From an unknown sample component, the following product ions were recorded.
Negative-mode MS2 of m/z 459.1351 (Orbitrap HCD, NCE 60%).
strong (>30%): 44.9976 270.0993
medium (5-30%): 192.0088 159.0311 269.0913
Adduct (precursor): [M+HCOO]-. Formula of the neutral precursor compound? C17H20F6N2O3. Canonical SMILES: O=C(NCC1CCCCN1)c1cc(OCC(F)(F)F)ccc1OCC(F)(F)F. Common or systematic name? flecainide.
